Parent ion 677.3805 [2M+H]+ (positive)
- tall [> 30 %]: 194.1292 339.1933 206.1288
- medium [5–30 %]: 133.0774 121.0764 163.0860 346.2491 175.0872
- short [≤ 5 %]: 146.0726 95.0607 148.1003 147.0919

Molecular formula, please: C18H22N6O. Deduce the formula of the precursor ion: C36H45N12O2+. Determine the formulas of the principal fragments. 339.1933 C18H23N6O+; 206.1288 C11H16N3O+; 194.1292 C10H16N3O+; 133.0774 C8H9N2+; 121.0764 C7H9N2+. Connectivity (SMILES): Cc1ccc(C#N)c(NCC2CCC(=O)N(C)C2c2cnn(C)c2)n1. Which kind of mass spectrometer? Bruker timsTOF Pro 2. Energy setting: 20/40/60 eV combined. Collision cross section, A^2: 263.2.
